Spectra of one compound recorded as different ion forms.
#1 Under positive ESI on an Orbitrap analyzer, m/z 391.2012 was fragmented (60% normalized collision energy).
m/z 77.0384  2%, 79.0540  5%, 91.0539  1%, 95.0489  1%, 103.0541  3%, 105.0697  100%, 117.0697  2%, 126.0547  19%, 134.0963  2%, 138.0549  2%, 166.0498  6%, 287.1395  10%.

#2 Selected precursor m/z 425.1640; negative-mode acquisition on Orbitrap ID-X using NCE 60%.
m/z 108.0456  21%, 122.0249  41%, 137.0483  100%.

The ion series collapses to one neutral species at 390.1939 from 391.2012 as [M+H]+; 390.1946 from 425.1640 as [M+Cl]-.
{"formula": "C24H26N2O3", "fragments": "from the [M+H]+ precursor, 287.1395 C16H19N2O3+, 166.0498 C8H8NO3+, 126.0547 C6H8NO2+, 105.0697 C8H9+, 79.0540 C6H7+", "smiles": "Cc1ccc(COc2cn(CC(=O)NCCc3ccccc3)c(C)cc2=O)cc1"}
